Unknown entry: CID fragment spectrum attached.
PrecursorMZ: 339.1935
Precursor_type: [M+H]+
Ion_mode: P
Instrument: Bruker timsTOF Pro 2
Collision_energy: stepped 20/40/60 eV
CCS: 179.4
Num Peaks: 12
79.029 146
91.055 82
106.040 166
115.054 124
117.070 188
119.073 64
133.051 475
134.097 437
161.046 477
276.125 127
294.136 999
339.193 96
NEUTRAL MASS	338.1855
PRECURSOR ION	C18H23N6O+
FRAGMENTS	294.136 C16H16N5O+; 161.046 C7H5N4O+; 134.097 C9H12N+; 133.051 C6H5N4+; 117.070 C9H9+
NEUTRAL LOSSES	C2H7N (dimethylamine or ethylamine) to 294.136
DIAGNOSTIC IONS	91.055 = benzyl/tropylium
FORMULA	C18H22N6O
RDBE	11
GROUPS	amide; tertiary amine; benzene ring; pyrimidine
SMILES	Cc1ccc(C(CNC(=O)Cc2nc3ncccn3n2)N(C)C)cc1
